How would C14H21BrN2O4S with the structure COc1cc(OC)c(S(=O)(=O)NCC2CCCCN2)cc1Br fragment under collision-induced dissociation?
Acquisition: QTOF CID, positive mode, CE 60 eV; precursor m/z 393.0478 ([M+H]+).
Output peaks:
84.081 100 C5H10N+
154.950 86 C6H4Br+
98.097 51 C6H12N+
78.047 41 C6H6+
199.946 34 C7H5BrO2+
108.058 33 C7H8O+
124.052 33
169.938 27
184.921 19
156.964 17 C6H6Br+
79.055 17 C6H7+
184.961 16
Ion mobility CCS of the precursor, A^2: 257.1
